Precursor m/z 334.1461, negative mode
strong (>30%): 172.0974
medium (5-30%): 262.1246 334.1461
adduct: [M-H]-
neutral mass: 335.1533
candidate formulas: C18H22FNO4 (+0.3 ppm), C10H24ClF2N5O3 (-0.6 ppm), C11H22FN7O2S (-1.8 ppm); 21 CHNOPSFCl formulas within 5 ppm
formula: C18H22FNO4
smiles: O=C(O)CCN(CC1CCCO1)C(=O)C1CCc2cc(F)ccc21
instrument: Orbitrap ID-X
collision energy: 20% (normalized)
